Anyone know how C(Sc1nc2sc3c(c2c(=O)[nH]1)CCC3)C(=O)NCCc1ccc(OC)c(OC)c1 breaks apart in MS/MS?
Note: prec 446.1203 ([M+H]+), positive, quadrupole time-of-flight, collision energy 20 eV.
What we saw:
strong (>30%): 182.1185 [C10H16NO2+] 265.0106
medium (5-30%): 165.0919 [C10H13O2+] 267.0067 446.1203 [C21H24N3O4S2+]
CCS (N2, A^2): 190.4
